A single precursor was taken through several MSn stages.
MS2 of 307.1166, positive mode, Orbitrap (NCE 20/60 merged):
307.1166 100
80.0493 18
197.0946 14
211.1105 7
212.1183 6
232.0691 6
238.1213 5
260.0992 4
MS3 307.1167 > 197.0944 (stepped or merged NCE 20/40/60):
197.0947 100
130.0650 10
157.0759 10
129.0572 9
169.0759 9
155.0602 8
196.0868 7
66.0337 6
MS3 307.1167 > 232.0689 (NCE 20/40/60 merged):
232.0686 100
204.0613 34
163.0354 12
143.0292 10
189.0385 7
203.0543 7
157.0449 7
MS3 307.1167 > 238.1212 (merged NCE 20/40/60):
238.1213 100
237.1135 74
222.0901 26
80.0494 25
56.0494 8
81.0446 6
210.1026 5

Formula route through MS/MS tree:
C15H14F3N4+ -(CF3)-> C14H14N4+
Adduct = [M+H]+
Formula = C15H13F3N4
Name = N,5-dimethyl-3-phenyl-2-(trifluoromethyl)pyrazolo[1,5-a]pyrimidin-7-amine
Smiles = C(F)(F)(F)c1nn2c(NC)cc(C)nc2c1-c1ccccc1
